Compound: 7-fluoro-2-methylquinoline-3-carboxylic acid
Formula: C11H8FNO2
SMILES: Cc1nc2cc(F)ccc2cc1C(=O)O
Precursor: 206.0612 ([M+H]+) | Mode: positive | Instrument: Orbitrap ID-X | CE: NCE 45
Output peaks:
mz	intensity
133.0449	26
146.0402	3
160.0558	100
161.0638	3
162.0715	23
164.0507	5
188.0508	24
206.0614	35
